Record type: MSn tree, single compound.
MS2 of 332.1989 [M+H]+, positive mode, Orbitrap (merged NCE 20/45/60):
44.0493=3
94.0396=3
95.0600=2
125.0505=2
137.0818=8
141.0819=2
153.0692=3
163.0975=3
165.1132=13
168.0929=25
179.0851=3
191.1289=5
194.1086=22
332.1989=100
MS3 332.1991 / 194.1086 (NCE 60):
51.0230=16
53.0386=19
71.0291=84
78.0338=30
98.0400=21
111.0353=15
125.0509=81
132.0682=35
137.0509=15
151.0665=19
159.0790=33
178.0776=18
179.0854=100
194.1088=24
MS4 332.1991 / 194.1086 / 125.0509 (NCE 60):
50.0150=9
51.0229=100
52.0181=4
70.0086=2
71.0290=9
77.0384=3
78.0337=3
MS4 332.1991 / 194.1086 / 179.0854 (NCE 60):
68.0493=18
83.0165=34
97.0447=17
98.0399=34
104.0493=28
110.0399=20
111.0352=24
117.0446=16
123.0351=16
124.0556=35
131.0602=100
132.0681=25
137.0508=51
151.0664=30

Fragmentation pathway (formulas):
C16H23FN7+, minus C6H10N4 gives C10H13FN3+, minus C4H7N gives C6H6FN2+
C16H23FN7+, minus C6H10N4 gives C10H13FN3+, minus CH3 gives C9H10FN3+
Question: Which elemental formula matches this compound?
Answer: C16H22FN7
Question: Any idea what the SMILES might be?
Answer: CCNc1nccc(N2CCN(c3ncnc(CC)c3F)CC2)n1
